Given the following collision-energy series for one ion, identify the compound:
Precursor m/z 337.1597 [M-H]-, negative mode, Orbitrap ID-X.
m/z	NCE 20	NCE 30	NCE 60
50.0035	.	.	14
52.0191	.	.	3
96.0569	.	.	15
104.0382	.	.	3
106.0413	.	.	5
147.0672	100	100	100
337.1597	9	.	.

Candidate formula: C15H20F2N6O
Inferred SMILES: Cc1cc2nccc(NC(=O)NC3CCN(CC(F)F)CC3)n2n1
